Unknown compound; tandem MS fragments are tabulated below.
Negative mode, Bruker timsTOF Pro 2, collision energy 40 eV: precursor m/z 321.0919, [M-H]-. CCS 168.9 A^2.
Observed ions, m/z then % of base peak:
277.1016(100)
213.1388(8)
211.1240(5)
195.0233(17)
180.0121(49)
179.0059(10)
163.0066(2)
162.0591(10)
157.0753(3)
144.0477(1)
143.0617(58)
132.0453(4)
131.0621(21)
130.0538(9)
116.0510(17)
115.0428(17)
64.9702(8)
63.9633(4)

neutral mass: 322.0987
fragments: 277.1016 C14H17N2O2S-; 195.0233 C8H7N2O2S-; 180.0121 C8H6NO2S-
formula: C15H18N2O4S
groups: carboxylic acid, nitrile, sulfonamide, benzene ring, piperidine
smiles: N#CCc1cccc(S(=O)(=O)N2CCCCC2CC(=O)O)c1
